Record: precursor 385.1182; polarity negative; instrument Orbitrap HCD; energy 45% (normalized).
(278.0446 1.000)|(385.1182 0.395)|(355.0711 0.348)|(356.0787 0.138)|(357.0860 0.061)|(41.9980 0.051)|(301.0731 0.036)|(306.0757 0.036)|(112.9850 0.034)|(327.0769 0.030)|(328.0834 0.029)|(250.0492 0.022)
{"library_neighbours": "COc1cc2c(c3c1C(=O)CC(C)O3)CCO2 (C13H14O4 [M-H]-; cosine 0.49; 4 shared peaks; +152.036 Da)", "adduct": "[M-H]-", "candidate_formulas": "C10H23ClN8O4S (+0.8 ppm), C23H18N2O4 (-3.1 ppm), C8H19F5N8O2S (-4.4 ppm); 70 CHNOPSFCl formulas within 5 ppm", "formula": "C23H18N2O4", "fragments": "357.0860 C21H13N2O4-, 356.0787 C21H12N2O4-, 355.0711 C21H11N2O4-, 278.0446 C16H8NO4-, 41.9980 CNO-", "diagnostic_ions": "41.9980 = cyanate", "class": "Phenylpropanoids and polyketides / Flavonoids", "smiles": "CCOc1ccccc1-c1cc(=O)c2ccc(NC(=O)c3ccncc3)cc2o1"}
